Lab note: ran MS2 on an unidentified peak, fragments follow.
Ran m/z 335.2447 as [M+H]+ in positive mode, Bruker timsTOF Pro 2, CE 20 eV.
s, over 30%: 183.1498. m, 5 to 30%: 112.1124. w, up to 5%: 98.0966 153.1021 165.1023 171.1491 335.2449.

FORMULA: C18H30N4O2
SMILES: CC1CCN(C(=O)C(C)NCC2CCOC2c2cnn(C)c2)CC1
NAME: 2-({[2-(1-methyl-1H-pyrazol-4-yl)oxolan-3-yl]methyl}amino)-1-(4-methylpiperidin-1-yl)propan-1-one
